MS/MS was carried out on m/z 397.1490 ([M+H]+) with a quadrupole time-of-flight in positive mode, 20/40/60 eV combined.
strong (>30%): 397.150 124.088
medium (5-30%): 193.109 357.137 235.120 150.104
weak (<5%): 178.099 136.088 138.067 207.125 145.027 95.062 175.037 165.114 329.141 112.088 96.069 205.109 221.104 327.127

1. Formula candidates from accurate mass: C11H25ClF3N6O2P (0.0 ppm), C18H19F3N4O3 (+2.0 ppm), C18H25ClN4O2S (+7.7 ppm); 149 CHNOPSFCl formulas within 10 ppm
2. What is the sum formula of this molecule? C18H19F3N4O3
3. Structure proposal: Cc1cc(N2CCC(NC(=O)COc3ccc(C(F)(F)F)cc3)C2=O)n(C)n1
